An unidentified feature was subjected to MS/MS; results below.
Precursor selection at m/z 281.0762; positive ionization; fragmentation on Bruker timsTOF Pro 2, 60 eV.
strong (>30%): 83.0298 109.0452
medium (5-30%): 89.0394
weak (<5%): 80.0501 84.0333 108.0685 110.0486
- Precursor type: [M+H]+
- Computed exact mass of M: 280.0682
- Give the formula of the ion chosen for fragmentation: C13H14FN2O2S+
- Annotate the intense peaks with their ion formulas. 109.0452 C7H6F+
- Fragment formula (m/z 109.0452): C7H6F+
- How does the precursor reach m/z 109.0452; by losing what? C6H8N2O2S
- Which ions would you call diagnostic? 109.0452 = fluorobenzyl
- Neutral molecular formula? C13H13FN2O2S
- IHD? 8
- Which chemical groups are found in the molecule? sulfonamide, benzene ring, pyridine, aryl fluoride
- Proposed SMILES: Cc1cccnc1NS(=O)(=O)Cc1cccc(F)c1
